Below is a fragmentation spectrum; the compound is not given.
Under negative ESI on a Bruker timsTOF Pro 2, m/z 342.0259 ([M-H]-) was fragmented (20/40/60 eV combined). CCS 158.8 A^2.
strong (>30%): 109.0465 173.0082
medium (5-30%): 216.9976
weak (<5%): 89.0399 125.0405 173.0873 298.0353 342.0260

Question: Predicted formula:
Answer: C14H11F2NO5S
Question: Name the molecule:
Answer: 2-fluoro-5-[(2-fluoro-6-hydroxyphenyl)sulfamoyl]-3-methylbenzoic acid
Question: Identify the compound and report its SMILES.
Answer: Cc1cc(S(=O)(=O)Nc2c(O)cccc2F)cc(C(=O)O)c1F
